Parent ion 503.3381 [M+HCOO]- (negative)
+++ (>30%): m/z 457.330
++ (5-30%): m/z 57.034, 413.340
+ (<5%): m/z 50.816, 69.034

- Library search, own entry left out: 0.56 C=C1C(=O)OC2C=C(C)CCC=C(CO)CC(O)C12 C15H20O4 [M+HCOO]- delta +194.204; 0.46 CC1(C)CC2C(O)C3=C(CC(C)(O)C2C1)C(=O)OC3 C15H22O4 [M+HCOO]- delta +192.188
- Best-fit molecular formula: C29H46O4
- Any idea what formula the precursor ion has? C30H47O6-
- Exercise: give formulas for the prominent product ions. 457.330 C29H45O4-; 69.034 C4H5O-; 57.034 C3H5O-
- Losses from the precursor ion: CH2O2 (formic acid from the adduct) to 457.330
- From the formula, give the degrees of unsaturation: 7
- 2D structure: CC(=O)C1CCC2(C(=O)O)CCC3(C)C(CCC4C5(C)CCC(O)C(C)(C)C5CCC43C)C12
- Annotated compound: Platanic acid
- Natural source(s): Melaleuca ericifolia, Melaleuca leucadendra
- Instrument: Orbitrap ID-X
- Collision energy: merged NCE 15/20/60
